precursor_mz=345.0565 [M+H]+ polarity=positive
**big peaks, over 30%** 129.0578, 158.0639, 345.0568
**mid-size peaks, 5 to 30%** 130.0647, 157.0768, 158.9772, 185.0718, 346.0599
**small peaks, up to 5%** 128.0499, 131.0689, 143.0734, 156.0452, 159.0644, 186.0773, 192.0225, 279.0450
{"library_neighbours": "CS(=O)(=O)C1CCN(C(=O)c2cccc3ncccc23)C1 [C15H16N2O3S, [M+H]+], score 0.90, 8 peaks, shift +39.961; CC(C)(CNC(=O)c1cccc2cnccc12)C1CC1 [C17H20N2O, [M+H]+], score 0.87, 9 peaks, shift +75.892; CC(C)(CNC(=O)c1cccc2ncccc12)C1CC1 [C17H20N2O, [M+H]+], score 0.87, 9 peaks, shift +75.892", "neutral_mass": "344.0483", "candidate_formulas": "C18H14Cl2N2O (+2.6 ppm), C13H19ClF2O2S2 (+2.7 ppm), C11H10F2N6O3S (-3.2 ppm), C21H10ClFN2 (-7.1 ppm), C7H16Cl2F2N4O5 (+7.7 ppm); 130 CHNOPSFCl formulas within 10 ppm", "formula": "C18H14Cl2N2O", "precursor_ion": "C18H15Cl2N2O+", "fragments": "185.0718 C11H9N2O+, 157.0768 C10H9N2+, 129.0578 C9H7N+", "groups": "amide; benzene ring; pyridine; aryl chloride", "smiles": "CN(Cc1ccc(Cl)cc1Cl)C(=O)c1ccc2ncccc2c1", "instrument": "Bruker timsTOF Pro 2", "collision_energy": "40 eV", "ccs": "180.9"}
